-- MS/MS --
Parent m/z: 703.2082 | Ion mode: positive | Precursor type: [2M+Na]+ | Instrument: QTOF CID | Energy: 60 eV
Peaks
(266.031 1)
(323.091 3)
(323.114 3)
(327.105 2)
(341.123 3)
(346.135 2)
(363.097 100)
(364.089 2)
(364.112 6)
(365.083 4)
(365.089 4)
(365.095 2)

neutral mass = 340.1093
formula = C15H20N2O5S
precursor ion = C30H40N4NaO10S2+
